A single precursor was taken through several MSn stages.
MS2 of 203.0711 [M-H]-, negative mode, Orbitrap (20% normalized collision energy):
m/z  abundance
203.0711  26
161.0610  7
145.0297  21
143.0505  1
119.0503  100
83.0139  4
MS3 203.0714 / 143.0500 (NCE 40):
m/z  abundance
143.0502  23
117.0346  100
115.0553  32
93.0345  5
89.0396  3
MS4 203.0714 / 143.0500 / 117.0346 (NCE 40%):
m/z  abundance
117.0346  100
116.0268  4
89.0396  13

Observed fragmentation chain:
C12H11O3-, minus C2H4O2 gives C10H7O-, minus C2H2 gives C8H5O-
Which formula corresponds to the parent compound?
C12H12O3
In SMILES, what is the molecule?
CC(=O)C=C(O)C=Cc1ccc(O)cc1
